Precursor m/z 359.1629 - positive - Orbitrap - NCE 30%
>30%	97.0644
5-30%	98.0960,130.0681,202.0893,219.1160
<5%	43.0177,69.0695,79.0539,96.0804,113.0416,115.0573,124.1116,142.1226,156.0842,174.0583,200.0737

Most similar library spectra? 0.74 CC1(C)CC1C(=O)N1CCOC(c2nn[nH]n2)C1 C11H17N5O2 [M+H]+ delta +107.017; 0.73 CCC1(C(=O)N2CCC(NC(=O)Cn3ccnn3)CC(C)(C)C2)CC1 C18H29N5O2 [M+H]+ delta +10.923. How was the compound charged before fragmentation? [M+H]+. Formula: C16H26N2O5S. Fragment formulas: 219.1160 C9H19N2O2S+, 202.0893 C9H16NO2S+, 130.0681 C6H12NS+, 98.0960 C6H12N+, 97.0644 C6H9O+. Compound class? Amino acids, peptides, and analogues. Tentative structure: C(CC=C(NC(=O)C1CC1(C)C)C(=O)O)CCSCC(N)C(=O)O. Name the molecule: Cilastatin.
